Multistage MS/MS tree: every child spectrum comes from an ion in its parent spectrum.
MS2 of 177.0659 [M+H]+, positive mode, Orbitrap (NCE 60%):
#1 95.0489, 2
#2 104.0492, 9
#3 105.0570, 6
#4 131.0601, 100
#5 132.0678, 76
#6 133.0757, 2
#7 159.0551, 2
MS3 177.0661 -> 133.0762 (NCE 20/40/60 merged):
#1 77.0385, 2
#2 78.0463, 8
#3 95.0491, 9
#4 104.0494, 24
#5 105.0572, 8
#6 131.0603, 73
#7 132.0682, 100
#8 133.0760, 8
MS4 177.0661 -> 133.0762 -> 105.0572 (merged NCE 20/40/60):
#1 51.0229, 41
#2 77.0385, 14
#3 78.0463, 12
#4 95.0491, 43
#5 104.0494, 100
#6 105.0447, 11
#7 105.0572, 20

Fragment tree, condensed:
C9H9N2O2+ -(CO2)-> C8H9N2+ -(CH2N)-> C7H7N+
1. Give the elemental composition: C9H8N2O2
2. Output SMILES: O=C(O)Cc1ccc2nc[nH]c2c1
